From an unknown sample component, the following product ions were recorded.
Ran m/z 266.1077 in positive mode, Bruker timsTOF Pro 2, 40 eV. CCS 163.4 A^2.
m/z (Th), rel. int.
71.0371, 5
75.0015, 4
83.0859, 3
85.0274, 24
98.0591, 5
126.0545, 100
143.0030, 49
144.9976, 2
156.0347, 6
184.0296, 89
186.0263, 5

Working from [M+H]+: M = 266.1077 - 1.0073 = 265.1004 Da.
Of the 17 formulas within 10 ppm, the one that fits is C11H15N5OS (+2.6 ppm, RDBE 7).
The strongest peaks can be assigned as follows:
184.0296 C5H6N5OS+, loss of C6H10
156.0347 C4H6N5S+, loss of C7H10O
83.0859 C6H11+, loss of C5H5N5OS
Conclusion: 3-[(cyclopentylmethyl)sulfanyl]-6-methyl-[1,2,4]triazolo[4,3-b][1,2,4]triazin-7-ol, C11H15N5OS, Cc1nn2c(SCC3CCCC3)nnc2nc1O.
